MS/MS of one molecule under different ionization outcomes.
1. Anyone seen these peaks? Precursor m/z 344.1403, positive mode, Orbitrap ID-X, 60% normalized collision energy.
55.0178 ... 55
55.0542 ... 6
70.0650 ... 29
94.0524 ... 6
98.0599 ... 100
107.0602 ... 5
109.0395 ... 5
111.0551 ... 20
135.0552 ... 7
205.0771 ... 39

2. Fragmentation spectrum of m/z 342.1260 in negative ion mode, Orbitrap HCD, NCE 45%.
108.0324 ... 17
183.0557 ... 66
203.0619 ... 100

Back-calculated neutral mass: 343.1330 from 344.1403 as [M+H]+; 343.1333 from 342.1260 as [M-H]-.
Formula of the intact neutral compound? C18H18FN3O3. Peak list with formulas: from the [M+H]+ precursor, 205.0771 C11H10FN2O+; 111.0551 C5H7N2O+; 98.0599 C5H8NO+; 70.0650 C4H8N+; 55.0178 C3H3O+. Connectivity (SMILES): O=C(CC1CCCC(=O)N1)Nc1ccc(Oc2ccccc2F)nc1.
